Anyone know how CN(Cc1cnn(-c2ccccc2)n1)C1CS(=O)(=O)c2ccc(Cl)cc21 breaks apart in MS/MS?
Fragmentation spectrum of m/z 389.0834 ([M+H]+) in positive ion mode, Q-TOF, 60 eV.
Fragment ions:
{"x": [103.055, 77.039, 158.072, 102.047, 91.042],
 "rel": [100, 24, 20, 3, 3]}
CCS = 189.4
